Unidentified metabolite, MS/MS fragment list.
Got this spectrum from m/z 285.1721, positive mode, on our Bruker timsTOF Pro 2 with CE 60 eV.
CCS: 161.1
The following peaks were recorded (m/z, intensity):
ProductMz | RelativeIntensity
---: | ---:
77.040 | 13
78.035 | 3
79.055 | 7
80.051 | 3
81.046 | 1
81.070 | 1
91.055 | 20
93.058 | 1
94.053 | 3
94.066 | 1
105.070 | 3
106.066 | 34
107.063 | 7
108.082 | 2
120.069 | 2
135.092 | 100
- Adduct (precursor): [M+H]+
- For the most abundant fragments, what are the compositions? 135.092 C8H11N2+, 107.063 C6H7N2+, 106.066 C7H8N+, 91.055 C7H7+, 77.040 C6H5+
- Write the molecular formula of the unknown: C16H20N4O
- Which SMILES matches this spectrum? O=C(CCc1ccncc1)NCc1cc2n(n1)CCCC2
